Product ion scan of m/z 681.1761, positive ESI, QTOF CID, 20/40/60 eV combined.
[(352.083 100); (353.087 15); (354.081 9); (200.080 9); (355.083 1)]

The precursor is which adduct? [2M+Na]+
State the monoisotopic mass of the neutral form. 329.0931
Molecular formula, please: C17H16ClN3O2
